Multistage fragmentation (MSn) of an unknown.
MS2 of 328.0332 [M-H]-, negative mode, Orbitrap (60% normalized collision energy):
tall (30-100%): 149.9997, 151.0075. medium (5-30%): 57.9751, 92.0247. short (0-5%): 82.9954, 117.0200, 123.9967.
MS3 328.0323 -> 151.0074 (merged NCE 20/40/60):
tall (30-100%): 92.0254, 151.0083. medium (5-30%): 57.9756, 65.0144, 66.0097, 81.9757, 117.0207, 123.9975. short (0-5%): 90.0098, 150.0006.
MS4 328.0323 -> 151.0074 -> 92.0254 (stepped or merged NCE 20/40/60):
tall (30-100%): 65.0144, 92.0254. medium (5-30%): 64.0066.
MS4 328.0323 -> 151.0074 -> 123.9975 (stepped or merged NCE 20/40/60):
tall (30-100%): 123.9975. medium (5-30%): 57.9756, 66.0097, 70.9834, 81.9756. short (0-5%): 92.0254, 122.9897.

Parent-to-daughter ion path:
C14H10N5OS2- -(C9H7NOS)-> C5H3N4S- -(CHNS)-> C4H2N3-
C14H10N5OS2- -(C9H7NOS)-> C5H3N4S- -(CHN)-> C4H2N3S-
1. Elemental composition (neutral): C14H11N5OS2
2. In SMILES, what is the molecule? Cc1oc(-c2cccs2)nc1CSc1ncnc2nc[nH]c12
